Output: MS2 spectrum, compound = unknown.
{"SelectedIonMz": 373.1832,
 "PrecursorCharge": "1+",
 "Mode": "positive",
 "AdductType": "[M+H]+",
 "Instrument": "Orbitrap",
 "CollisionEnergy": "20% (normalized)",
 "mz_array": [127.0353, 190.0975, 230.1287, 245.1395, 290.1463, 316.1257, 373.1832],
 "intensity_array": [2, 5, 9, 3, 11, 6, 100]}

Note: [M+H]+ assumed; M = 373.1832 - 1.0073 = 372.1759 Da.
Candidates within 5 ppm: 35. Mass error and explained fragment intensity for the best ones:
C10H20F4N10O +0.4 ppm, 86%
C20H22F2N4O -0.7 ppm, 100%
C16H29N4O2PS +2.8 ppm, 78%
C15H25FN6O2S +4.2 ppm, 78%
Result: C20H22F2N4O explains the most MS/MS signal at -0.7 ppm, RDBE 11.
The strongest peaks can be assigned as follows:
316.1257 C17H16F2N3O+, loss of C3H7N
290.1463 C16H18F2N3+, loss of C4H5NO
230.1287 C13H16N3O+, loss of C7H7F2N
190.0975 C10H12N3O+, loss of C10H11F2N
Each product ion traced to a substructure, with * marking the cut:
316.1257 *C(=O)c1ccc(N2CCC(NCc3ccc(F)c(F)c3)C2)nc1
290.1463 *c1ccc(N2CCC(NCc3ccc(F)c(F)c3)C2)nc1
230.1287 *C1CCN(c2ccc(C(=O)NC3CC3)cn2)C1
Hit: N-CYCLOPROPYL-6-(3-{[(3,4-DIFLUOROPHENYL)METHYL]AMINO}PYRROLIDIN-1-YL)PYRIDINE-3-CARBOXAMIDE, C20H22F2N4O, O=C(NC1CC1)c1ccc(N2CCC(NCc3ccc(F)c(F)c3)C2)nc1
Spatial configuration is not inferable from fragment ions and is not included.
